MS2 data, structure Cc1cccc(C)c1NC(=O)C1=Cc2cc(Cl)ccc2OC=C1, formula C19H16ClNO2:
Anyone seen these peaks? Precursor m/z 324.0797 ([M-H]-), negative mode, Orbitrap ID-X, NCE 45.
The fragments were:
high, over 30%: 177.0105
mid, 5 to 30%: 146.0605; 150.9950; 153.0106; 172.0761; 184.0760
low, up to 5%: 41.9981; 126.9950; 158.0604; 306.0682
